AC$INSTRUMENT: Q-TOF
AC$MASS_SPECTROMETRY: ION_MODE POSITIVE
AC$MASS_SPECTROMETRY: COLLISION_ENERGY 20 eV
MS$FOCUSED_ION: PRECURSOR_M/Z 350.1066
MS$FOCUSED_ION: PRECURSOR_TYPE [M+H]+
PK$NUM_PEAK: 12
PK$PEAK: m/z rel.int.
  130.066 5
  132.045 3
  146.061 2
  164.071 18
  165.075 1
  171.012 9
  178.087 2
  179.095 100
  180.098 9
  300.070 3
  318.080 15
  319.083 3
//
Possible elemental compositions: C9H19Cl2F2N7O (-0.8 ppm), C17H19NO5S (+2.7 ppm), C11H21F2NO7S (-3.9 ppm), C16H22Cl2FNO2 (-5.3 ppm), C14H15N5O6 (-8.3 ppm); 83 CHNOPSFCl formulas within 10 ppm. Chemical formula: C17H19NO5S. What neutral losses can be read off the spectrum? CH4O (methanol) to 318.080. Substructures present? ester, methoxy, aniline nitrogen, sulfonamide, benzene ring. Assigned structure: C(=O)(OC)c1ccccc1N(CC)S(=O)(=O)c1ccccc1OC.
